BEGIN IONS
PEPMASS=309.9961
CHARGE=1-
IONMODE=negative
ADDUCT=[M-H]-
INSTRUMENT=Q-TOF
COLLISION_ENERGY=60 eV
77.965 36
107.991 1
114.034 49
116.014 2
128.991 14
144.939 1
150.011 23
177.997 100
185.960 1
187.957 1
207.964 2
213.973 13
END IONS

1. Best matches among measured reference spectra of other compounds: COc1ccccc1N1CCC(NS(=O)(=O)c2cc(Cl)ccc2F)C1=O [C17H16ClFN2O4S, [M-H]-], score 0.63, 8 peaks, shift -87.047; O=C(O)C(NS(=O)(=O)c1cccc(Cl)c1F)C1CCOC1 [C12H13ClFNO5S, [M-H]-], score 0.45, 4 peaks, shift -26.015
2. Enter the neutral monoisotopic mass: 311.0030
3. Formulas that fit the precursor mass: C10H11ClFNO5S (+1.1 ppm), C10H5F4NO6 (-6.2 ppm), C7H11ClN5O3PS (+8.0 ppm); 75 CHNOPSFCl formulas within 10 ppm
4. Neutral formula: C10H11ClFNO5S
5. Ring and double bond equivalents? 5
6. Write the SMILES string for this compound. O(C)CC(NS(=O)(=O)c1cccc(Cl)c1F)C(=O)O
7. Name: 2-(3-chloro-2-fluorobenzenesulfonamido)-3-methoxypropanoic acid
